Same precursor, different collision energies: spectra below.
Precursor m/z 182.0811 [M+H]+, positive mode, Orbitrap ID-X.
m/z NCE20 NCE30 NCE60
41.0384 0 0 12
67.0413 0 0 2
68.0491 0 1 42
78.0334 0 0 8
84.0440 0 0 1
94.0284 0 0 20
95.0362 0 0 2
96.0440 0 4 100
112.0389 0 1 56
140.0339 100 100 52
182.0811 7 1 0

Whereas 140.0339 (C6H6NO3+) is the most intense fragment under gentle conditions, 96.0440 (C5H6NO+) prevails under harsh ones.
Identify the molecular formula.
C9H11NO3
Which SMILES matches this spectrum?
CC(C)Oc1cncc(C(=O)O)c1
Any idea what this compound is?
5-Isopropoxynicotinic acid
